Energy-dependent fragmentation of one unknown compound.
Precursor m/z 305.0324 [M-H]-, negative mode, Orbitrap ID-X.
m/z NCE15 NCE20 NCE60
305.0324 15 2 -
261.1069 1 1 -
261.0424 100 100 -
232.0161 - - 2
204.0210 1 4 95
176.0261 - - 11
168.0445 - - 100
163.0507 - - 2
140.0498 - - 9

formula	C14H11ClN2O4
name	Vadadustat
smiles	O=C(O)CNC(=O)c1ncc(-c2cccc(Cl)c2)cc1O
